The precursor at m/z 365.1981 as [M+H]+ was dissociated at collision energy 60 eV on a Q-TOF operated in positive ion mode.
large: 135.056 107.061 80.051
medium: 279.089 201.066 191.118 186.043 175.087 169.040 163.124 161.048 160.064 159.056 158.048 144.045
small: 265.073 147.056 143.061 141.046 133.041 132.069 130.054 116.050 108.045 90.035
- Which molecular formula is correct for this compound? C21H24N4O2
- Identified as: 5-cyclopropyl-N-(2-methoxyquinolin-6-yl)-1-(2-methylpropyl)-1H-pyrazole-4-carboxamide
- Annotated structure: COc1ccc2cc(NC(=O)c3cnn(CC(C)C)c3C3CC3)ccc2n1
